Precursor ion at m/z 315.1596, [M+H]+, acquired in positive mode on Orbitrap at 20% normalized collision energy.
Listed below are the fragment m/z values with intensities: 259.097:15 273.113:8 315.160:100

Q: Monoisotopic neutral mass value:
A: 314.1518
Q: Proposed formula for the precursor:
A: C19H23O4+
Q: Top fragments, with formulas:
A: 273.113 C16H17O4+
Q: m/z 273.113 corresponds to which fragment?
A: C16H17O4+
Q: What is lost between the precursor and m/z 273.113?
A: C3H6
Q: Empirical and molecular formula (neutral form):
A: C19H22O4
Q: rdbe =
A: 9
Q: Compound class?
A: Phenylpropanoids and polyketides > Coumarins and derivatives > Furanocoumarins
Q: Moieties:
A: alcohol; benzene ring
Q: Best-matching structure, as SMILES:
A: C=CC(C)(C)c1cc2cc3c(cc2oc1=O)OC(C(C)(C)O)C3
Q: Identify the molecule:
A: Rutamarin alcohol
Q: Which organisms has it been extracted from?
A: Ruta chalepensis, Ruta graveolens, Clausena anisata, among others
